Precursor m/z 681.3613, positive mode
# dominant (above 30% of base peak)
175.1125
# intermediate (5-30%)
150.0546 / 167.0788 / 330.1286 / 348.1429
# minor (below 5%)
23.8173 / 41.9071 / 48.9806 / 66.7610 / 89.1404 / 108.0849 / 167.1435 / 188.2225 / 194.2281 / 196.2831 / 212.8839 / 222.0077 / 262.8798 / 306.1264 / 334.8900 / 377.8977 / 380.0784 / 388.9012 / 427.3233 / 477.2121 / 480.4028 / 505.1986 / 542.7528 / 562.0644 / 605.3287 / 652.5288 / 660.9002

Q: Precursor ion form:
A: [2M+H]+
Q: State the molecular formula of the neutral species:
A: C20H24N2O3
Q: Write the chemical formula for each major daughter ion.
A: 175.1125 C12H15O+, 150.0546 C8H8NO2+
Q: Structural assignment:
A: COc1ccc(C2(NC(=O)Cn3ccc(C)cc3=O)CCCC2)cc1
Q: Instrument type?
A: Bruker timsTOF Pro 2
Q: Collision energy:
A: 20/40/60 eV combined
Q: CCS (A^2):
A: 240.7
